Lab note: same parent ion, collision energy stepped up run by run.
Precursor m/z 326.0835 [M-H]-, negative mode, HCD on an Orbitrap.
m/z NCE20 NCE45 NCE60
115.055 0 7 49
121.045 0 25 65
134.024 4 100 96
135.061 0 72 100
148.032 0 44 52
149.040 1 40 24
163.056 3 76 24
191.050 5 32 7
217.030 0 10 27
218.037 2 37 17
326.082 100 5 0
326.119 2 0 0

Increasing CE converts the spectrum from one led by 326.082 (C18H13FNO4-) to one led by 135.061 (C9H8F-).
Major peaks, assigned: 135.061 C9H8F-, 134.024 C7H4NO2-, 121.045 C8H6F-. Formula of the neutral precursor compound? C18H14FNO4. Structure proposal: CC(=O)C1=C(O)C(=O)N(c2ccc(O)cc2)C1c1cccc(F)c1. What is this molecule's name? 4-acetyl-5-(3-fluorophenyl)-3-hydroxy-1-(4-hydroxyphenyl)-1,5-dihydro-2H-pyrrol-2-one.
